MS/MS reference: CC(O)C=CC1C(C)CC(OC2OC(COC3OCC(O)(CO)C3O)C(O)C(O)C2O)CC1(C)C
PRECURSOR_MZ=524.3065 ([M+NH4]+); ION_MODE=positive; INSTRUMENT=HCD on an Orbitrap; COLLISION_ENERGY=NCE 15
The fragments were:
above 30% of base peak: 115.0389 133.0495 177.1643 195.1749 295.1042
5-30%: 121.1011 145.0495 150.0762 259.0821 309.2087
below 5%: 87.0437 97.0284 213.1858 241.0722 277.0929 327.2188 357.2310
